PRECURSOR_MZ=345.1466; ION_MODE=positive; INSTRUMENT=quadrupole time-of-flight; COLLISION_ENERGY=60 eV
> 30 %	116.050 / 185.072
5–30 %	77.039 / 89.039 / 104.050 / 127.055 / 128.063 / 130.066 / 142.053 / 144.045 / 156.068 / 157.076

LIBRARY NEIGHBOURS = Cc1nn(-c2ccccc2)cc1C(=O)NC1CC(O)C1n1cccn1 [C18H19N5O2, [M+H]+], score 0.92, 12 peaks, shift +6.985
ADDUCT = [M+H]+
NEUTRAL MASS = 344.1386
FORMULA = C19H16N6O
FRAGMENTS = 185.072 C11H9N2O+, 157.076 C10H9N2+, 156.068 C10H8N2+, 142.053 C9H6N2+, 77.039 C6H5+
SMILES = Cc1nn(-c2ccccc2)cc1C(=O)Nc1nncn1-c1ccccc1
